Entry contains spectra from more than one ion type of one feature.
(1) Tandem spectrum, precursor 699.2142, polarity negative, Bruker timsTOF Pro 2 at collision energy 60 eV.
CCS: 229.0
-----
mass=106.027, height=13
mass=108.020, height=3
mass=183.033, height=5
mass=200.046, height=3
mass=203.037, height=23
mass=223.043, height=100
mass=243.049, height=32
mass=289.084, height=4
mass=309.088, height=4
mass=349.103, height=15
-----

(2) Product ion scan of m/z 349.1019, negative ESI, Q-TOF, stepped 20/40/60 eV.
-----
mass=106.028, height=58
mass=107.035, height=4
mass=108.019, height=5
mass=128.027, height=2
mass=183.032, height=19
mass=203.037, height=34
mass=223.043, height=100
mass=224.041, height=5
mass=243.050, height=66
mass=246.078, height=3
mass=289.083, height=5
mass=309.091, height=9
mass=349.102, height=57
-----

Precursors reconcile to 350.1107 from 699.2142 as [2M-H]-, 350.1092 from 349.1019 as [M-H]-.
State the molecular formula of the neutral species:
C15H13F3N6O
Top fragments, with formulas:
from the [2M-H]- precursor, 289.084 C15H9N6O-, 243.049 C12H5F2N4-, 223.043 C9H5F2N4O-, 203.037 C9H4FN4O-
Enter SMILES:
FC(F)(F)C1(c2nc(-c3ncc[nH]3)no2)CCN(c2ccccn2)C1
Compound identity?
2-{3-[3-(1H-imidazol-2-yl)-1,2,4-oxadiazol-5-yl]-3-(trifluoromethyl)pyrrolidin-1-yl}pyridine
